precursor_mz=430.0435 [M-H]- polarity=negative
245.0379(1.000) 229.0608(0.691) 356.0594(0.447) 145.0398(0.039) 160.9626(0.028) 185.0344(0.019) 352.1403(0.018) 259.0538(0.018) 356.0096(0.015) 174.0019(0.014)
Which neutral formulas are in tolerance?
C20H15ClFN3O3S (+0.3 ppm), C19H15FN3O4PS (+0.7 ppm), C18H17ClF3N3S2 (+0.8 ppm); 153 CHNOPSFCl formulas within 5 ppm
Formula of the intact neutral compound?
C20H15ClFN3O3S
Report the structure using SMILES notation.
O=c1c2oc3ccccc3c2nc(SCC(=O)Nc2ccc(F)c(Cl)c2)n1CC
MS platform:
Orbitrap ID-X
Energy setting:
30% (normalized)
